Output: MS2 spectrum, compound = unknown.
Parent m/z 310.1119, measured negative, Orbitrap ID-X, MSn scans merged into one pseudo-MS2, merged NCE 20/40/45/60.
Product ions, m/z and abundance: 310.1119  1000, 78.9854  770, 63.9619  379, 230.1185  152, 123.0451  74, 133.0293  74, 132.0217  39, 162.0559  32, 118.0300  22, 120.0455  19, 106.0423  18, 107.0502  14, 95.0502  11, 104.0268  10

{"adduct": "[M-H]-", "formula": "C15H21NO4S", "smiles": "CS(=O)(=O)C1CCCN(C(=O)Cc2ccc(O)cc2)CC1"}
